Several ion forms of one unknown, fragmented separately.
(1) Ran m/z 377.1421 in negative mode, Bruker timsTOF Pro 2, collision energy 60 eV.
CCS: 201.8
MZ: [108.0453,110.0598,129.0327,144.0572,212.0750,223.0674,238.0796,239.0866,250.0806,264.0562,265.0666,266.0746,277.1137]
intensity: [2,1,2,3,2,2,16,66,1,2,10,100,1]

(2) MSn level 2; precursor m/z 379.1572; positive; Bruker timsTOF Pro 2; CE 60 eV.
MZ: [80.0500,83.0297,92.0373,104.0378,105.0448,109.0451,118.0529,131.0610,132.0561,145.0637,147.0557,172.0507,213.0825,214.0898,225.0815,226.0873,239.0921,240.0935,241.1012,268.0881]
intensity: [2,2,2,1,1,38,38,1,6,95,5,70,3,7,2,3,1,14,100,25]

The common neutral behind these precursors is 378.1494 from 377.1421 as [M-H]-; 378.1499 from 379.1572 as [M+H]+.
Formula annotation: C21H19FN4O2. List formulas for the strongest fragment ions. from the [M-H]- precursor, 266.0746 C15H9FN3O-, 238.0796 C14H9FN3-, 144.0572 C8H6N3-. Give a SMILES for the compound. N#CC1(C(=O)Nc2ccc3[nH]c(Cc4ccc(F)cc4)nc3c2)CCOCC1.
